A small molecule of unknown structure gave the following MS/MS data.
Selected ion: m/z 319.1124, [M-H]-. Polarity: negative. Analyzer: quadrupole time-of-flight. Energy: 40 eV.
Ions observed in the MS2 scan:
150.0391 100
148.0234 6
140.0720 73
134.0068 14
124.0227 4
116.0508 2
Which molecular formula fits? C16H20N2O3S. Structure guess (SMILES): O=C(O)C1CCCN(CC(=O)N2CCSc3ccccc32)C1.
